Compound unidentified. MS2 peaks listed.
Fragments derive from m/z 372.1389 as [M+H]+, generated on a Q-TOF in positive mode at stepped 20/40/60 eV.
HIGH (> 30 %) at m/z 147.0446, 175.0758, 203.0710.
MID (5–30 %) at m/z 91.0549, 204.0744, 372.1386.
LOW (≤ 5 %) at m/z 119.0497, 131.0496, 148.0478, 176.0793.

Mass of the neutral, [M+H]+ basis: 372.1389 - 1.0073 = 371.1316 Da
Accurate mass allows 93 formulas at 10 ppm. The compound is C19H21N3O3S (+3.4 ppm, 11 rings plus double bonds).
Working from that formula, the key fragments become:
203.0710 C12H11O3+, loss of C7H11N3S
175.0758 C11H11O2+, loss of C8H11N3OS
147.0446 C9H7O2+, loss of C10H15N3OS
131.0496 C9H7O+, loss of C10H15N3O2S
119.0497 C8H7O+, loss of C11H15N3O2S
91.0549 C7H7+, loss of C12H15N3O3S; benzyl/tropylium
The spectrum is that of 1-(6-ethoxy-2H-chromene-3-carbonyl)-4-(1,3-thiazol-2-yl)piperazine, C19H21N3O3S, SMILES CCOc1ccc2c(c1)C=C(C(=O)N1CCN(c3nccs3)CC1)CO2.
